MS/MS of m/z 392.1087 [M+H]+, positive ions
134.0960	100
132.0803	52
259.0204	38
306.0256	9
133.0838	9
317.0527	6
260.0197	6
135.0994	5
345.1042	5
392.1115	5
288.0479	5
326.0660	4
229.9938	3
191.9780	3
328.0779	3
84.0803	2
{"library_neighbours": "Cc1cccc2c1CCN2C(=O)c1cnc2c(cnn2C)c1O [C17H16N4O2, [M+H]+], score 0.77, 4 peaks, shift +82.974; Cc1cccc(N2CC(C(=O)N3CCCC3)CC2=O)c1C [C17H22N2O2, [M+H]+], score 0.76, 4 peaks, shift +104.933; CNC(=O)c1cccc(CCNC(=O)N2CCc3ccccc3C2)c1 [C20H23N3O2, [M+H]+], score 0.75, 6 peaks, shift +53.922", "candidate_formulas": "C13H21F4N3O2S2 (+0.7 ppm), C18H21N3O3S2 (-2.6 ppm), C11H27ClN5O2PS2 (-4.6 ppm); 75 CHNOPSFCl formulas within 5 ppm", "formula": "C18H21N3O3S2", "instrument": "Orbitrap ID-X", "collision_energy": "NCE 20%"}
